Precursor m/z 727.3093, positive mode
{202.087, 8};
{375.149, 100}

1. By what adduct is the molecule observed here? [2M+Na]+
2. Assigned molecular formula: C21H21FN2O2
3. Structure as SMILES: CN(C(=O)C1CC1)c1ccccc1C(=O)NC1CC1c1ccc(F)cc1
4. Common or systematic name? N-[2-(4-fluorophenyl)cyclopropyl]-2-(N-methylcyclopropaneamido)benzamide
5. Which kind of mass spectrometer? Bruker timsTOF Pro 2
6. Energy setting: 40 eV
7. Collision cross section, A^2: 259.1
